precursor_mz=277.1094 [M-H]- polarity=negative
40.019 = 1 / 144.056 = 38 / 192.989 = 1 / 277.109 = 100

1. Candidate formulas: C16H14N4O (-0.3 ppm), C8H16ClFN8 (-1.3 ppm), C16H22S2 (+1.4 ppm), C11H14F4N4 (+4.4 ppm), C15H18O5 (+4.5 ppm); 11 CHNOPSFCl formulas within 5 ppm
2. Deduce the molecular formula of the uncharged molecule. C16H14N4O
3. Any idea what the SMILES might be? O=C(NCc1ccccc1)c1cc(-c2ccncc2)n[nH]1
4. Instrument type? Orbitrap ID-X
5. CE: NCE 20%
